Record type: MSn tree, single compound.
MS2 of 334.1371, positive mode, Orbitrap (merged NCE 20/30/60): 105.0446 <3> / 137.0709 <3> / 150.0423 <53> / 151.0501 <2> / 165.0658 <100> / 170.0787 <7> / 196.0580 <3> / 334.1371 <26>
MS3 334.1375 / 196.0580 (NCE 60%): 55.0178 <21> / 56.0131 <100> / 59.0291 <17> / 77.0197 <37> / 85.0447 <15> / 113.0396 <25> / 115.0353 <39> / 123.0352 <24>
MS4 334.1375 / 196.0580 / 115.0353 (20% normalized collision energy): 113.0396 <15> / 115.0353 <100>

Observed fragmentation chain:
C14H19F3N3O3+, minus C7H10N2O gives C7H9F3NO2+, minus CH4FNO2 gives C6H5F2+
{"adduct": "[M+H]+", "formula": "C14H18F3N3O3", "smiles": "OC1(C(F)(F)F)CCN(C(=O)Nc2cc(C)cnc2OC)CC1", "name": "4-hydroxy-N-(2-methoxy-5-methylpyridin-3-yl)-4-(trifluoromethyl)piperidine-1-carboxamide"}
